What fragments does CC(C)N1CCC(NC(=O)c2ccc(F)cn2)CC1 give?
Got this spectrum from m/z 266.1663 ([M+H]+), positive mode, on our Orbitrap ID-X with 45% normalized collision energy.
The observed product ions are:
Major (> 30 %):
84.081, 126.128
Moderate (5–30 %):
55.054, 56.049, 67.054, 72.081, 123.035, 142.030, 179.062
Minor (≤ 5 %):
42.034, 58.065, 69.070, 82.065, 124.112, 207.093, 266.166
